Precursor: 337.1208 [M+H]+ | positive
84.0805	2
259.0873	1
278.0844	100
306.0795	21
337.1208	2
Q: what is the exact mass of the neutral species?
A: 336.1144
Q: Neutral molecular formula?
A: C16H20N2O4S
Q: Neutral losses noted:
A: CH5N (methylamine) to 306.0795
Q: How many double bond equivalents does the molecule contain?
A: 8
Q: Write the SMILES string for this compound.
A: CNC(=O)C1(NC(=O)C2Cc3ccccc3S2(=O)=O)CCCC1
Q: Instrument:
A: Orbitrap ID-X
Q: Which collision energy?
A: NCE 15%
